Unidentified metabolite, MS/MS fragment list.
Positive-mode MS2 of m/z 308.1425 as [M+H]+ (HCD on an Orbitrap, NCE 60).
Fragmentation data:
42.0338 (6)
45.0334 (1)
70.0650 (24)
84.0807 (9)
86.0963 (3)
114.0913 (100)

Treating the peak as [M+H]+ leaves a neutral of 308.1425 - 1.0073 = 307.1352 Da.
Taking C15H21N3O2S from the 15 candidates at 5 ppm (-0.7 ppm error, RDBE 7).
Going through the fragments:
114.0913 C6H12NO+, loss of C9H10N2OS
84.0807 C5H10N+, loss of C10H12N2O2S
70.0650 C4H8N+, loss of C11H14N2O2S
42.0338 C2H4N+, loss of C13H18N2O2S
Fragment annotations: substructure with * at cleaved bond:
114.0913 *CCN1CCOCC1
Hit: Fabomotizole, C15H21N3O2S, CCOc1ccc2nc(SCCN3CCOCC3)[nH]c2c1
